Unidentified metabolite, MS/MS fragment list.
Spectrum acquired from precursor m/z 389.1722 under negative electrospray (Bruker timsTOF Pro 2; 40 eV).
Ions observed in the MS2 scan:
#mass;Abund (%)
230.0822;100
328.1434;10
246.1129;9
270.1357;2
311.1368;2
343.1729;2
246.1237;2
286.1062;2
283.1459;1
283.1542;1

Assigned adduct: [M+HCOO]-. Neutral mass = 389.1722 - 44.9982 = 344.1740 Da.
Elemental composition C19H24N2O4 (+1.1 ppm, RDBE 9), picked from 51 formulas within 10 ppm.
Which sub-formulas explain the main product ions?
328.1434 C18H20N2O4-, loss of C2H5O2
246.1129 C14H16NO3-, loss of C6H9NO3
230.0822 C13H12NO3-, loss of C7H13NO3
Rough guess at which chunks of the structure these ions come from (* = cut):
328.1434 *Oc1ccc(NC(=O)C2C3CCCC32)cc1OCC(=O)NC1CC1
246.1129 *Oc1cc(NC(=O)C2C3CCCC32)ccc1OC
230.0822 *Oc1ccc(NC(=O)C2C3CCCC32)cc1O*
Record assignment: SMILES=COc1ccc(NC(=O)C2C3CCCC32)cc1OCC(=O)NC1CC1; formula=C19H24N2O4
